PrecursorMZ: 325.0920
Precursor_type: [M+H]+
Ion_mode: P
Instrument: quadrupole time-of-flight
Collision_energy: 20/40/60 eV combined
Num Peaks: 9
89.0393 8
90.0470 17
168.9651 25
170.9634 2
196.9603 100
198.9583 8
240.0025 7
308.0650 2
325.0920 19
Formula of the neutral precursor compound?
C15H21BrN2O
Please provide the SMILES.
Cc1ccc(C(=O)N2CCNC(C(C)C)C2)c(Br)c1
